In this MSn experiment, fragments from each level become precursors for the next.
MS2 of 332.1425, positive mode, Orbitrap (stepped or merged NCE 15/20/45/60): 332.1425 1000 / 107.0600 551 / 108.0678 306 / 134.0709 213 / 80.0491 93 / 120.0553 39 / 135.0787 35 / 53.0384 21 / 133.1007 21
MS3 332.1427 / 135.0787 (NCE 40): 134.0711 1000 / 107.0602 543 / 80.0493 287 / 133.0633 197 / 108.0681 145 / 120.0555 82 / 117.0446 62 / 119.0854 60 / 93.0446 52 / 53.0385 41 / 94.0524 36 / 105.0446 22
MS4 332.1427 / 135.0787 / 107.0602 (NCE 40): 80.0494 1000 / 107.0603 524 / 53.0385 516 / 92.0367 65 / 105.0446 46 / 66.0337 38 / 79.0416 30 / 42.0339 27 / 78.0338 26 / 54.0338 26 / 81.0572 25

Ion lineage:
C17H22N3O2S+, minus C10H13O2S gives C7H9N3+, minus CH2N gives C6H7N2+
- Ion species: [M+H]+
- What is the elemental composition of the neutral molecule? C17H21N3O2S
- Molecular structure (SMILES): Cc1cc(C)c(C)c(S(=O)(=O)N2CCc3ncncc3C2)c1C
